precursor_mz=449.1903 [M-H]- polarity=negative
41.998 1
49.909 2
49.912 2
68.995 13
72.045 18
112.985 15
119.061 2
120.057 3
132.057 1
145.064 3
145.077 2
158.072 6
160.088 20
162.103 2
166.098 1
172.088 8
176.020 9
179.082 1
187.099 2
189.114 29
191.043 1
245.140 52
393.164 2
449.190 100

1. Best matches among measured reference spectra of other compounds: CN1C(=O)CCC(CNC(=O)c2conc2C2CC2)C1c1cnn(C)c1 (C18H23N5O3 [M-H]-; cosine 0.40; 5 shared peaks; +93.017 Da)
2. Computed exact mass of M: 450.1991
3. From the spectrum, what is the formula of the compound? C21H25F3N6O2
4. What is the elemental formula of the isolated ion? C21H24F3N6O2-
5. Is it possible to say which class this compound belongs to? Pyridopyrimidines
6. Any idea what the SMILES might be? CCC(=O)N1CCC(Nc2ncnc3c2CN(c2cnc(OC)c(C(F)(F)F)c2)CC3)C1
7. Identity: Leniolisib
8. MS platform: Orbitrap ID-X
9. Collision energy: stepped or merged NCE 20/45/60
